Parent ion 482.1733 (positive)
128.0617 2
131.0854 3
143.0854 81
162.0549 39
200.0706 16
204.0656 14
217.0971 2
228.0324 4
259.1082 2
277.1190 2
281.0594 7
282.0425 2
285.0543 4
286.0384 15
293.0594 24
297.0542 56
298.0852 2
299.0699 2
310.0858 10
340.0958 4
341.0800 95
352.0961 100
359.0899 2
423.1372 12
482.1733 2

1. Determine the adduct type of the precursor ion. [M+H]+
2. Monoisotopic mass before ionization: 481.1671
3. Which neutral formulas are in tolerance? C26H28FN3OS2 (+0.5 ppm), C13H27F4N9O2S2 (-1.0 ppm), C25H27N3O5S (-2.3 ppm), C25H24F5NO3 (-3.3 ppm), C17H26ClF6N5O2 (-3.9 ppm); 152 CHNOPSFCl formulas within 5 ppm
4. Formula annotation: C25H27N3O5S
5. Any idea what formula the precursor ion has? C25H28N3O5S+
6. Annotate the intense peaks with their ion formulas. 352.0961 C15H18N3O5S+, 297.0542 C12H13N2O5S+, 143.0854 C11H11+
7. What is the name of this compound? N-(3-ETHYL-4-{4-METHOXY-3-[(4-PHENYL-1,2,3,6-TETRAHYDROPYRIDIN-1-YL)SULFONYL]PHENYL}-1,2-OXAZOL-5-YL)ACETAMIDE
8. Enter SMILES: CCc1noc(NC(C)=O)c1-c1ccc(OC)c(S(=O)(=O)N2CC=C(c3ccccc3)CC2)c1
9. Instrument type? Orbitrap ID-X
10. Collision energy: NCE 20%
